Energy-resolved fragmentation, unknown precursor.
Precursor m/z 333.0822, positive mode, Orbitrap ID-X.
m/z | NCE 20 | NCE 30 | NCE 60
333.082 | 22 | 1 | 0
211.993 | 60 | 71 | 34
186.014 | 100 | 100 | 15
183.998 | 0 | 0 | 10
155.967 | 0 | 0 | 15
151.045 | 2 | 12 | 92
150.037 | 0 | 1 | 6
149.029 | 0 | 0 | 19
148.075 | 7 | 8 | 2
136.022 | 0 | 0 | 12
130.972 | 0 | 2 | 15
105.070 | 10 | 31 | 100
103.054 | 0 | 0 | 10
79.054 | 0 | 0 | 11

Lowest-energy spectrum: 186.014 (C8H9ClNS+) on top. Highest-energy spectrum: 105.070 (C8H9+) on top.
Which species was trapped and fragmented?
[M+H]+
Base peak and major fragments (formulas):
211.993 C9H7ClNOS+; 186.014 C8H9ClNS+; 155.967 C6H3ClNS+; 151.045 C8H9NS+; 149.029 C8H7NS+; 136.022 C7H6NS+; 105.070 C8H9+; 103.054 C8H7+
Predicted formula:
C17H17ClN2OS
Proposed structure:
CCn1c(C(=O)NCCc2ccccc2)cc2sc(Cl)cc21
